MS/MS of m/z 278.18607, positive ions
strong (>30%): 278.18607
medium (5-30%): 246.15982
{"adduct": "[M+H]+", "candidate_formulas": "C15H23N3O2 (-0.8 ppm), C8H23N9S (-3.3 ppm), C8H20FN9O (+4.7 ppm), C12H24FN3O3 (-5.0 ppm); 5 CHNOPSFCl formulas within 5 ppm", "formula": "C15H23N3O2", "precursor_ion": "C15H24N3O2+", "fragments": "246.15982 C14H20N3O+", "groups": "amide; methoxy; imidazole", "smiles": "O=C(NCC1(OC)CCCC1)C1CCc2nccn2C1", "instrument": "Orbitrap ID-X", "collision_energy": "NCE 20%"}
